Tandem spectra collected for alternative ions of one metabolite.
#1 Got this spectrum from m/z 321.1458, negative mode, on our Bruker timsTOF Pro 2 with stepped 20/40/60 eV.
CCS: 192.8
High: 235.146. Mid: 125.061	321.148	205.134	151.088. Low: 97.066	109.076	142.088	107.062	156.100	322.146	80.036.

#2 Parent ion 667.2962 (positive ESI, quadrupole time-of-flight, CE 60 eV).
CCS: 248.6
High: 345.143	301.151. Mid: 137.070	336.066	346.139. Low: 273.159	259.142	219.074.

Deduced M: 322.1531 from 321.1458 as [M-H]-; 322.1535 from 667.2962 as [2M+Na]+.
Which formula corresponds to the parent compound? C16H22N2O5. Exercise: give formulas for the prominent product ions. from the [M-H]- precursor, 235.146 C13H19N2O2-; 205.134 C12H17N2O-; 151.088 C8H11N2O-; 125.061 C7H9O2-; 97.066 C6H9O-. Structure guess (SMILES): O=C(O)c1cc(C2CCN(C(=O)CC3CCCCO3)CC2)no1.
